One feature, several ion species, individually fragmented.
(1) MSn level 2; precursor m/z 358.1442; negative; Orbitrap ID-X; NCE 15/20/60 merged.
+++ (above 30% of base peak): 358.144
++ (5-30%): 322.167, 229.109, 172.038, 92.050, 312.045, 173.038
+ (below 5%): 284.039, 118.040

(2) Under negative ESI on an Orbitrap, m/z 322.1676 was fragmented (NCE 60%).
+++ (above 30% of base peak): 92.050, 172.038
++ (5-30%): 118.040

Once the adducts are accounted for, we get 323.1748 from 358.1442 as [M+Cl]-, 323.1749 from 322.1676 as [M-H]-.
{"formula": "C18H21N5O", "fragments": "from the [M+Cl]- precursor, 322.167 C18H20N5O-, 229.109 C12H13N4O-, 92.050 C6H6N-", "smiles": "c1cccc(NC(=O)NC(CC(C)C)c2nnc3ccccn23)c1"}
